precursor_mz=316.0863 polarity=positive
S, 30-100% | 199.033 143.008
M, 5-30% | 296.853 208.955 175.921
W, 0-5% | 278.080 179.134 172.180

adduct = [M+H]+
neutral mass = 315.0786
formula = C13H15ClFN3O3
fragments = 199.033 C10H9ClFO+
smiles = c1cc(C2OCCC2NCC(=O)NC(N)=O)cc(F)c1Cl
instrument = Bruker timsTOF Pro 2
collision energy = stepped 20/40/60 eV
ccs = 193.1
